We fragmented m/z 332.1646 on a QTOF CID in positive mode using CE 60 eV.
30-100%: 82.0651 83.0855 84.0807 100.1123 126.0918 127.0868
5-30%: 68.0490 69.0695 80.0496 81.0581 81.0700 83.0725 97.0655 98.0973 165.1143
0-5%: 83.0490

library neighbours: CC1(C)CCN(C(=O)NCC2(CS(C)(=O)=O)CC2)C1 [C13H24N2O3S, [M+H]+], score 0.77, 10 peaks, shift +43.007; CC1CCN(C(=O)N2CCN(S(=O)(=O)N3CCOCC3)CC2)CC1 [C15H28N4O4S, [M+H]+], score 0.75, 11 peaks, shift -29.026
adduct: [M+H]+
candidate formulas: C13H23FN5O2P (0.0 ppm), C14H25N3O4S (+2.3 ppm), C15H26FN3S2 (+6.4 ppm); 43 CHNOPSFCl formulas within 10 ppm
formula: C14H25N3O4S
precursor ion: C14H26N3O4S+
rdbe: 4
smiles: C1CN(S(C)(=O)=O)CC1CNC(=O)C(=O)N1CCC(C)CC1
